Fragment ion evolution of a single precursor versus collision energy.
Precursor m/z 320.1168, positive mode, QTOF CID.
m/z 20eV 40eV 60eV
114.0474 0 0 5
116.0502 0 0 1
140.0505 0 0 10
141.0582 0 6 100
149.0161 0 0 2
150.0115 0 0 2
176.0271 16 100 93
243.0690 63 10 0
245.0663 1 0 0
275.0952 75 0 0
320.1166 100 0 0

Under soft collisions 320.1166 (C16H19ClN3O2+) leads; under hard collisions 141.0582 (C10H7N+) leads.
What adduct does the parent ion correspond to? [M+H]+. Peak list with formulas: 275.0952 C15H16ClN2O+, 243.0690 C14H12ClN2+, 176.0271 C10H7ClN+, 141.0582 C10H7N+, 140.0505 C10H6N+. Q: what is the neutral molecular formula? C16H18ClN3O2. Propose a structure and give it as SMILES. C1(C(N)=O)CC(OC)CN1Cc1cc(Cl)cc2cccnc12.
